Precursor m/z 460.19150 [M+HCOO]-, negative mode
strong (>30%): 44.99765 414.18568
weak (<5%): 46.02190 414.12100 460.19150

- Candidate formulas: C22H29N3O3S (+0.8 ppm), C20H31FNO5P (+2.2 ppm), C19H27F2N3O5 (+3.4 ppm); 52 CHNOPSFCl formulas within 5 ppm
- What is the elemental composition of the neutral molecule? C22H29N3O3S
- Exercise: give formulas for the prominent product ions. 414.18568 C22H28N3O3S-
- Assigned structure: Cc1cc(C)c(S(=O)(=O)N2CCC(C(=O)NCc3ccc(C)nc3)CC2)c(C)c1
- MS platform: Orbitrap ID-X
- Which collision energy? 15% (normalized)
